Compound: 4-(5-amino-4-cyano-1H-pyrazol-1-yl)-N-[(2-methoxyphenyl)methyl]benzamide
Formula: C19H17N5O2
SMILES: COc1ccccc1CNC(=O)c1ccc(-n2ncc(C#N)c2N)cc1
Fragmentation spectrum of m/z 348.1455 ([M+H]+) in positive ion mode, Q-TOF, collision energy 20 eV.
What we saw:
91.0543	11	C7H7+
93.0699	3	C7H9+
121.0652	100	C8H9O+
211.0622	40	C11H7N4O+
CCS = 192.7
